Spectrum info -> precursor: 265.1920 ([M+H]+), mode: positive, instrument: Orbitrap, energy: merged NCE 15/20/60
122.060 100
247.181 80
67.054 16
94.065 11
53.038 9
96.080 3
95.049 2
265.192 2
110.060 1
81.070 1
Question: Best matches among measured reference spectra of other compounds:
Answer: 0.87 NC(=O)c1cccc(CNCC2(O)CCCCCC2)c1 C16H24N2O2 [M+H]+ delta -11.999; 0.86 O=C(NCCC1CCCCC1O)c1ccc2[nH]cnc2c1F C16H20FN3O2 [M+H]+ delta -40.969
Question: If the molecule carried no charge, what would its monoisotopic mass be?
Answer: 264.1838
Question: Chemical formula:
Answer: C15H24N2O2
Question: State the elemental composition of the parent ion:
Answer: C15H25N2O2+
Question: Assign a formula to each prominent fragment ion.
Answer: 247.181 C15H23N2O+; 122.060 C7H8NO+; 94.065 C6H8N+; 67.054 C5H7+; 53.038 C4H5+
Question: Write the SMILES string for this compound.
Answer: Cn1c(C)ccc1C(=O)NCC1(O)CCCCCC1
